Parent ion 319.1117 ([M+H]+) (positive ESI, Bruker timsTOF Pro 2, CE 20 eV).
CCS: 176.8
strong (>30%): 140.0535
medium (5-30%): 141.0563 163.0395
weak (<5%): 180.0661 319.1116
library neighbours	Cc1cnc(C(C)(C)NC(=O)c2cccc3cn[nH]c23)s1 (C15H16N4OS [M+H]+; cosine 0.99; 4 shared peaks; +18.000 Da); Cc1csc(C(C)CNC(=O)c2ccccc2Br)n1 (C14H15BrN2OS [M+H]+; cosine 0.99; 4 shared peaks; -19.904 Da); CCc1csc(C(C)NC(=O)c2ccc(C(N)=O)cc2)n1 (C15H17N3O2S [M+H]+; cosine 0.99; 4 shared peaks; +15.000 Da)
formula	C16H18N2O3S
groups	amide; benzene ring; thiazole
smiles	Cc1cnc(C(C)(C)NC(=O)c2ccc3c(c2)OCCO3)s1
